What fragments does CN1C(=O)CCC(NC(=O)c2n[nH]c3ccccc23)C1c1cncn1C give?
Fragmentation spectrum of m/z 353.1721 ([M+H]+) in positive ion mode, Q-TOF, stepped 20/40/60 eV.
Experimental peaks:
'90.0342' '11'
'145.0402' '93'
'150.1031' '13'
'178.0981' '33'
'192.1135' '23'
'209.1402' '17'
'271.1192' '11'
'353.1730' '100'
Collision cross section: 187.9
